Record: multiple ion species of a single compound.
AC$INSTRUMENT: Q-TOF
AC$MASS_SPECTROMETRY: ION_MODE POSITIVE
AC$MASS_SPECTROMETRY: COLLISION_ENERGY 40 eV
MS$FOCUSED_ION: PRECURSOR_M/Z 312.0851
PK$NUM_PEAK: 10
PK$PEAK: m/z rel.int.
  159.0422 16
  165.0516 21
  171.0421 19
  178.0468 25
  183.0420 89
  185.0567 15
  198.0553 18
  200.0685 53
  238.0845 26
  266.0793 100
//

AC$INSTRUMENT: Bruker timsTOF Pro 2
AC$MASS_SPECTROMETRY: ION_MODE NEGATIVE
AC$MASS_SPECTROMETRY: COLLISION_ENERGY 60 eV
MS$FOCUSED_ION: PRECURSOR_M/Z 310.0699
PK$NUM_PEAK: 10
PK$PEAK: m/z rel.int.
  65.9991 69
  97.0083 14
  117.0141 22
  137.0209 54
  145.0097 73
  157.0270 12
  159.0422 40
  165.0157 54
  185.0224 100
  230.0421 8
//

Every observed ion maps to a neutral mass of 311.0778 from 312.0851 as [M+H]+; 311.0772 from 310.0699 as [M-H]-.
Candidate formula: C15H12F3NO3. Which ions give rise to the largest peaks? from the [M-H]- precursor, 230.0421 C13H6F2NO-, 97.0083 C8H-. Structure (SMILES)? O=C(O)C1(C(=O)NCC#Cc2ccc(C(F)(F)F)cc2)CC1.
